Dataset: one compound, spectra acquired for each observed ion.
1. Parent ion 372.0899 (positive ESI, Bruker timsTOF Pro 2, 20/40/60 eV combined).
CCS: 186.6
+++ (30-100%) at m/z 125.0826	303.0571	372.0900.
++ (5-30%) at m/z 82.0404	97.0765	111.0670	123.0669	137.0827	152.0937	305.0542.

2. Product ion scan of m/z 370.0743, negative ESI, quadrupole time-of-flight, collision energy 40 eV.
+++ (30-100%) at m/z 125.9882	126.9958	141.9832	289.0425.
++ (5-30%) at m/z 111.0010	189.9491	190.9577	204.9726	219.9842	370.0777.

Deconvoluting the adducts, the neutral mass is 371.0826 from 372.0899 as [M+H]+; 371.0816 from 370.0743 as [M-H]-.
Best-fit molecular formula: C14H18ClN5O3S. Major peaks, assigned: from the [M+H]+ precursor, 303.0571 C12H16ClN2O3S+; 125.0826 C5H9N4+; 111.0670 C4H7N4+; 97.0765 C5H9N2+; 82.0404 C3H4N3+. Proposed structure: COc1ccc(Cl)cc1S(=O)(=O)N1CCN(Cc2nc[nH]n2)CC1.
